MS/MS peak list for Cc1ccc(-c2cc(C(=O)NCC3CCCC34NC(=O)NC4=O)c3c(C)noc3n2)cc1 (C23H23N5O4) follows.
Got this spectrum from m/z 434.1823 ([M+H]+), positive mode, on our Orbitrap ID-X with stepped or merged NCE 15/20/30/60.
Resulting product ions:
332.1392 <100>
434.1823 <86>
254.0923 <71>
166.0651 <70>
79.0541 <51>
268.1081 <42>
255.0763 <38>
290.0924 <32>
403.1399 <24>
81.0698 <17>
209.0710 <17>
96.0806 <16>
